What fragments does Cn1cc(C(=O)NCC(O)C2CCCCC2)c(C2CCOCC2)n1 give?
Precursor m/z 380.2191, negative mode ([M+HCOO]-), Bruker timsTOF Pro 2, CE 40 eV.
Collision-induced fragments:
major: m/z 334.212 [C18H28N3O3-], 332.199
moderate: m/z 222.124 [C11H16N3O2-], 208.109 [C10H14N3O2-], 204.115 [C11H14N3O-], 192.116 [C10H14N3O-], 168.103 [C9H14NO2-], 165.103 [C9H13N2O-], 147.093 [C9H11N2-]
minor: m/z 166.099 [C8H12N3O-]
